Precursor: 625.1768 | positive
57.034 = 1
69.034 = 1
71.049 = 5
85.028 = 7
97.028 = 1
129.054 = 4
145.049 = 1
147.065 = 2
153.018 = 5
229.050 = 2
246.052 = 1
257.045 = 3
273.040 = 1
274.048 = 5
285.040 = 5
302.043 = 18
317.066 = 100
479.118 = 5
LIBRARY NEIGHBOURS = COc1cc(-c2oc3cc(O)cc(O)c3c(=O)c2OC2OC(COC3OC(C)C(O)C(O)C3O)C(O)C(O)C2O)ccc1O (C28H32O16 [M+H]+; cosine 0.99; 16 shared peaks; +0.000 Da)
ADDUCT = [M+H]+
NEUTRAL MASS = 624.1690
FORMULA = C28H32O16
FRAGMENTS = 317.066 C16H13O7+, 302.043 C15H10O7+, 285.040 C15H9O6+, 85.028 C4H5O2+, 71.049 C4H7O+
DIAGNOSTIC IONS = 153.018 = flavonoid A-ring RDA ion (1,3A+)
CLASS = Flavonoid glycosides
GROUPS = phenol; alcohol; methoxy; glycoside; benzene ring
SMILES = COc1cc(-c2oc3cc(O)cc(O)c3c(=O)c2OC2OC(CO)C(O)C(O)C2OC2OC(C)C(O)C(O)C2O)ccc1O
NAME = Isorhamnetin 3-neohesperidoside
REPORTED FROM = Calendula officinalis, Zea mays
INSTRUMENT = Orbitrap ID-X
COLLISION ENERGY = stepped or merged NCE 15/20/60
